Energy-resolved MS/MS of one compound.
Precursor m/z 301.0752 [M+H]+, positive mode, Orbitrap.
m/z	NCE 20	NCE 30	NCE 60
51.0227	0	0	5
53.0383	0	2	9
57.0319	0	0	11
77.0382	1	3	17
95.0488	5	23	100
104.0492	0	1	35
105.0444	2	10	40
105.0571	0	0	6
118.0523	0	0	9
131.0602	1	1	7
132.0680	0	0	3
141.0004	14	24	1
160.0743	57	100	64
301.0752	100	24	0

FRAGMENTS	160.0743 C8H8N4+, 141.0004 C6H5O2S+, 77.0382 C6H5+
FORMULA	C14H12N4O2S
SMILES	Nc1nc(-c2ccccc2)nn1S(=O)(=O)c1ccccc1
